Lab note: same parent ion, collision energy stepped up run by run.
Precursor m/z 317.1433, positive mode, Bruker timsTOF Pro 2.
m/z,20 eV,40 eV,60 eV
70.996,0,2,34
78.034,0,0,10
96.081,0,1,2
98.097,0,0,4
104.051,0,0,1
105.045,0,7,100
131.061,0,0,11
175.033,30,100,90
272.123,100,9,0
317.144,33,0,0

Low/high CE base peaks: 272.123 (C15H18N3S+) / 105.045 (C6H5N2+).
Q: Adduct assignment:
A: [M+H]+
Q: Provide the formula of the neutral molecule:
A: C16H20N4OS
Q: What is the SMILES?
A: CC1(C(N)=O)CCCCN1Cc1csc(-c2ccccn2)n1
